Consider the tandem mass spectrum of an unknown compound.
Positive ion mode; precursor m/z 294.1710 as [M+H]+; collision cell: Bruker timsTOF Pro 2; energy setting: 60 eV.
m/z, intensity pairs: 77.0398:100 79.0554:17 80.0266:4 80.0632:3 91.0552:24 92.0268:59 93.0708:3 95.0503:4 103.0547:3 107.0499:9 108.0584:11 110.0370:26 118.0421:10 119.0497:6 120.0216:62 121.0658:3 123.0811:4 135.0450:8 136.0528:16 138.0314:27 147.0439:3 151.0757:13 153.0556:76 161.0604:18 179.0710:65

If [M+H]+ is correct, the neutral compound is 294.1710 - 1.0073 = 293.1637 Da.
Mass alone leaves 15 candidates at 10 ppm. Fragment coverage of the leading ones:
C16H23NO4 +3.5 ppm, 100%
C11H24ClN5O2 +6.4 ppm, 61%
C9H20FN7O3 +8.7 ppm, 75%
Fragment-based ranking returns C16H23NO4; error = +3.5 ppm, RDBE = 6.
Fragments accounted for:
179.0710 C10H11O3+, loss of C6H13NO
161.0604 C10H9O2+, loss of C6H15NO2
153.0556 C8H9O3+, loss of C8H15NO
138.0314 C7H6O3+, loss of C9H18NO
120.0216 C7H4O2+, loss of C9H20NO2
110.0370 C6H6O2+, loss of C10H18NO2
92.0268 C6H4O+, loss of C10H20NO3
91.0552 C7H7+, loss of C9H17NO4; benzyl/tropylium
77.0398 C6H5+, loss of C10H19NO4; phenyl
Fragment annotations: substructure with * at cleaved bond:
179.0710 *Cc1cc(OC)c2c(c1)OCCO2
153.0556 *Oc1cc(*)cc2c1OCCO2
Hence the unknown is COc1cc(CNC2CCCCC2O)cc2c1OCCO2, corresponding to C16H23NO4.
